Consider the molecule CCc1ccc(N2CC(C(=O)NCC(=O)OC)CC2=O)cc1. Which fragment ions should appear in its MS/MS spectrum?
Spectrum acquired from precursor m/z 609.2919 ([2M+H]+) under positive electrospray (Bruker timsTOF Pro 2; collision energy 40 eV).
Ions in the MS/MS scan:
strong (>30%): 134.097 [C9H12N+] 305.151 [C16H21N2O4+]
weak (<5%): 140.034 [C6H6NO3+]
CCS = 241.5
